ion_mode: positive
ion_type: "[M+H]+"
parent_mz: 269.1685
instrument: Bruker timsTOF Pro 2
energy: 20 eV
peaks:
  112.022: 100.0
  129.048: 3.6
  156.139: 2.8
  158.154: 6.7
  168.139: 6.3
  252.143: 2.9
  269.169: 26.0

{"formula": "C14H24N2OS", "smiles": "Cc1ncsc1CNC(CCO)C1CCCCC1"}
